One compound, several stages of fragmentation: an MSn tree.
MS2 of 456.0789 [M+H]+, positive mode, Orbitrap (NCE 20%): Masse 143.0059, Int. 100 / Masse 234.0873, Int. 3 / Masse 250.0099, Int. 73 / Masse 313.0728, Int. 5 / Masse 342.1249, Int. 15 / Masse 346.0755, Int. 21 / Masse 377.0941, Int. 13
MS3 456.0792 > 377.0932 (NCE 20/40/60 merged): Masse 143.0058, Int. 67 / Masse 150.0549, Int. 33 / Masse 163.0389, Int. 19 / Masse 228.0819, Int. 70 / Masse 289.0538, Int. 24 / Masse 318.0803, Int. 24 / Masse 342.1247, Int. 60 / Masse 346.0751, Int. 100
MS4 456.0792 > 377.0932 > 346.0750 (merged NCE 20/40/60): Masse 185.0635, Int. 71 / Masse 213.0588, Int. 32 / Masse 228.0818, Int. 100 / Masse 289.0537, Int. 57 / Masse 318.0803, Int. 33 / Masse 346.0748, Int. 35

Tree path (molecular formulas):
C19H20ClFN3O5S+ -(CH3O2S)-> C18H17ClFN3O3+ -(CH3O)-> C17H14ClFN3O2+
- Molecular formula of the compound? C19H19ClFN3O5S
- Elucidated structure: COc1ccc(OC)c(-c2noc(CN(Cc3c(F)cccc3Cl)S(C)(=O)=O)n2)c1
